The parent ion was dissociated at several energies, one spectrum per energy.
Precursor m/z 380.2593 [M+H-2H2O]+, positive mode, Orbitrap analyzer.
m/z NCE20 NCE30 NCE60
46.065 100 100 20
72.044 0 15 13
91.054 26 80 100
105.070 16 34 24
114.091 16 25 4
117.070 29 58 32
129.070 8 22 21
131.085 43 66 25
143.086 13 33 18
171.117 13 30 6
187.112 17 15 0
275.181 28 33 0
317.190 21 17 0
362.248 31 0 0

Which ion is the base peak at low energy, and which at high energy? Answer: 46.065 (C2H8N+) and 91.054 (C7H7+), respectively.
{"fragments": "362.248 C25H32NO+; 317.190 C23H25O+; 275.181 C21H23+; 187.112 C13H15O+; 171.117 C13H15+; 143.086 C11H11+; 131.085 C10H11+; 129.070 C10H9+", "formula": "C25H37NO4", "class": "Fatty Acyls / Eicosanoids", "smiles": "OC1CC(O)C(C=CC(O)CCc2ccccc2)C1CC=CCCCC(=O)NCC", "name": "Bimatoprost"}
